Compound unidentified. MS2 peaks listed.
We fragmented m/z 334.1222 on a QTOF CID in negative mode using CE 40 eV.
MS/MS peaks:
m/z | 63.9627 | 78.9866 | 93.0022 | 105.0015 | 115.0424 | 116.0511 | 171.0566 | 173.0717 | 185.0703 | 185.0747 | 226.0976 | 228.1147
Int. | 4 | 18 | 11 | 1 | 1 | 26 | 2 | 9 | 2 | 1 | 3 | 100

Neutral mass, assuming [M-H]-: 334.1222 + 1.0073 = 335.1295 Da.
Candidate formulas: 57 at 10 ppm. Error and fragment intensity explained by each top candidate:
C10H22N7O2PS +0.4 ppm, 99%
C9H18FN9O2S +2.0 ppm, 100%
C16H21N3O3S -2.6 ppm, 100%
C12H17N9OS +5.4 ppm, 88%
Fragment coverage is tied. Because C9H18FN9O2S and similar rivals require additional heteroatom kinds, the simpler C16H21N3O3S is chosen (-2.6 ppm; RDBE 8).
Annotated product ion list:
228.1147 C13H14N3O-, loss of C3H6O2S
173.0717 C10H9N2O-, loss of C6H11NO2S
116.0511 C8H6N-, loss of C8H14N2O3S
93.0022 C2H5O2S-, loss of C14H15N3O
78.9866 CH3O2S-, loss of C15H17N3O
63.9627 O2S-, loss of C16H20N3O
Putative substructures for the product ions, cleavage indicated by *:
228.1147 *N1CCN(C(=O)c2cc3ccccc3[nH]2)CC1
116.0511 *c1cc2ccccc2[nH]1
93.0022 *CS(C)(=O)=O
78.9866 *S(C)(=O)=O
Match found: C16H21N3O3S / CS(=O)(=O)CCN1CCN(C(=O)c2cc3ccccc3[nH]2)CC1
